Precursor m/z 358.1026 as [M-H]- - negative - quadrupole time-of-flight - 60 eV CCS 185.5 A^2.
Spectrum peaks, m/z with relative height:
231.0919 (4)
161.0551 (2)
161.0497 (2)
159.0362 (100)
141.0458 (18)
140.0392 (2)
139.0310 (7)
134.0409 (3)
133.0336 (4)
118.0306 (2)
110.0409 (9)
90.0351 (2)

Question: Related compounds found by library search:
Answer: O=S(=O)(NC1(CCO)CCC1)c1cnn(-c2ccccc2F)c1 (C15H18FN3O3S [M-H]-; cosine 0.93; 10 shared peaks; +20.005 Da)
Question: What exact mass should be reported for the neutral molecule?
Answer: 359.1104
Question: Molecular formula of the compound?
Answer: C18H18FN3O2S
Question: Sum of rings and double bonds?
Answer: 11
Question: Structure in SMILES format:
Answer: CC(C)c1ccccc1NS(=O)(=O)c1cnn(-c2ccccc2F)c1
